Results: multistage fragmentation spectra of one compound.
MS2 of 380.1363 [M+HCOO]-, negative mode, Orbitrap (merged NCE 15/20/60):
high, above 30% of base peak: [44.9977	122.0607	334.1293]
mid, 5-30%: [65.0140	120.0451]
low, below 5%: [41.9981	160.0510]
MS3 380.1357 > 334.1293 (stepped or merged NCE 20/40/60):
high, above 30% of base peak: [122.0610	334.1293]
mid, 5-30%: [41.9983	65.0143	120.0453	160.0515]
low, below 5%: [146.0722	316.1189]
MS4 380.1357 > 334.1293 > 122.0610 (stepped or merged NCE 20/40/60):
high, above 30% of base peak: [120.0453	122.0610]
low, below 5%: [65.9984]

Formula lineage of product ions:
C19H18N5O4- -(CH2O2)-> C18H16N5O2- -(C11H8N4O)-> C7H8NO-
Formula: C18H17N5O2
Smiles: Cc1ccc(O)cc1Nc1ccnc(Nc2cccc(C(N)=O)c2)n1
Name: Lck inhibitor 2
